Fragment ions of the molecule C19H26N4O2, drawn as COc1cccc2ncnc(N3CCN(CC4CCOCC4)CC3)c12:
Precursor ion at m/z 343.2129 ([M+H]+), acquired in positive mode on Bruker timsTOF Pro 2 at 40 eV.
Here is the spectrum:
[84.069, 76] C4H8N2+
[97.065, 87] C6H9O+
[99.081, 114] C6H11O+
[146.048, 65] C8H6N2O+
[154.123, 45] C9H16NO+
[158.071, 34] C9H8N3+
[159.079, 60]
[161.071, 999] C9H9N2O+
[169.135, 55] C9H17N2O+
[174.070, 53]
[175.087, 66]
[183.150, 100] C10H19N2O+
[186.067, 46] C10H8N3O+
[187.075, 218]
[202.098, 942] C11H12N3O+
[227.130, 33] C13H15N4+
[228.113, 30] C13H14N3O+
[343.214, 798] C19H27N4O2+
